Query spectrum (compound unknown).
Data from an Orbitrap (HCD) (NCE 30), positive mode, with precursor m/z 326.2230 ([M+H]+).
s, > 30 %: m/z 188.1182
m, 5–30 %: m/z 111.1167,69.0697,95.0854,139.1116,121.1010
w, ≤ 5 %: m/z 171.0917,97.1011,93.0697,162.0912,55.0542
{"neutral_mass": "325.2154", "formula": "C20H27N3O", "smiles": "CC1CCCCC1CC(=O)N1CCC(C#N)(c2ccccn2)CC1"}
